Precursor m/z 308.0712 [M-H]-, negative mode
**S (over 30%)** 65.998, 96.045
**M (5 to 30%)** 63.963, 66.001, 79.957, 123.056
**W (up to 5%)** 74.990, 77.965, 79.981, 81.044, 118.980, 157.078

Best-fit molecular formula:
C13H15N3O4S
Fragmentation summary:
96.045 C5H6NO-; 79.957 O3S-; 63.963 O2S-
Give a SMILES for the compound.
S(=O)(=O)(NC(C(N)=O)c1ccccc1)c1c(C)noc1C
Which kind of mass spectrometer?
Bruker timsTOF Pro 2
Collision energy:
60 eV
CCS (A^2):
163.7
